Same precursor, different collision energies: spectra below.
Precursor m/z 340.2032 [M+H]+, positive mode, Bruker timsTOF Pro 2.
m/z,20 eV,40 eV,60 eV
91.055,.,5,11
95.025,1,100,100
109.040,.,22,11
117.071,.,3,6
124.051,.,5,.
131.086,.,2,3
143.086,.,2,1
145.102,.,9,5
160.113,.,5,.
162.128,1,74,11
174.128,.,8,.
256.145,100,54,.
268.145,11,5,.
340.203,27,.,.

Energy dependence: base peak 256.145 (C15H18N3O+) at low CE -> 95.025 (C4H3N2O+) at high CE.
Q: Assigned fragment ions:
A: 268.145 C16H18N3O+, 256.145 C15H18N3O+, 162.128 C11H16N+, 109.040 C5H5N2O+, 95.025 C4H3N2O+, 91.055 C7H7+
Q: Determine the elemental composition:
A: C20H25N3O2
Q: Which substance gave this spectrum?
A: 5-(3-benzylpyrrolidine-1-carbonyl)-1-(oxan-4-yl)-1H-pyrazole
Q: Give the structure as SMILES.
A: O=C(c1ccnn1C1CCOCC1)N1CCC(Cc2ccccc2)C1
